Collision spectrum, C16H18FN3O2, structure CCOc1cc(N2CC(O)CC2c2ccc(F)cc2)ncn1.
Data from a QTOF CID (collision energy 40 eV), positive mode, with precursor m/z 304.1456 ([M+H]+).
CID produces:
{82.028, 118}, {110.024, 226}, {127.054, 123}, {147.060, 241}, {154.061, 1000}, {159.060, 150}, {185.063, 128}, {186.071, 387}, {214.067, 424}, {258.104, 123}, {276.114, 327}
CCS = 166.8
